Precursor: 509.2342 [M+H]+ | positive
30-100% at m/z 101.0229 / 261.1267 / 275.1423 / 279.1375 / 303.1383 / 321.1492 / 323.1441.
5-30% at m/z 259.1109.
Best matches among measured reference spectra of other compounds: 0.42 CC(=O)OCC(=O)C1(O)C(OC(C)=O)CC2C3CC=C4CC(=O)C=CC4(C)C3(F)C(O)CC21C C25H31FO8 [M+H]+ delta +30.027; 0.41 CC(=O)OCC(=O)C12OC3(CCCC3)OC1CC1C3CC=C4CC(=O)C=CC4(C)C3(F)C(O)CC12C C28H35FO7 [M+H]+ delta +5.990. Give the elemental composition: C27H34F2O7. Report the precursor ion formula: C27H35F2O7+. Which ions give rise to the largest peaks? 321.1492 C18H22FO4+, 101.0229 C4H5O3+. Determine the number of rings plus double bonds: 10. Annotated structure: CCCC(=O)OC1(C(=O)COC(C)=O)CCC2C3CC(F)C4=CC(=O)C=CC4(C)C3(F)C(O)CC21C. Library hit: difluprednate. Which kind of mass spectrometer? Orbitrap ID-X. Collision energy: NCE 15.
